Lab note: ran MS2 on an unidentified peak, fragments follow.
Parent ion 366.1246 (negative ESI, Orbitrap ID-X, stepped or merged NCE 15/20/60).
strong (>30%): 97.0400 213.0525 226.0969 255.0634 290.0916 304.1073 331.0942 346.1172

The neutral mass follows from [M-H]- as 366.1246 + 1.0073 = 367.1319 Da.
Taking C20H18FN3O3 from the 46 candidates at 5 ppm (-3.7 ppm error, RDBE 13).
Subformula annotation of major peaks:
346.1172 C20H16N3O3-, loss of hydrogen fluoride (FH)
331.0942 C19H13N3O3-, loss of CH4F
304.1073 C18H14N3O2-, loss of C2H3FO
226.0969 C13H12N3O-, loss of C7H5FO2
97.0400 C4H5N2O-, loss of C16H12FNO2
The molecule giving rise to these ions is Cc1cc(NC(=O)C(Cc2ccccc2)NC(=O)c2ccccc2F)no1 (C20H18FN3O3).
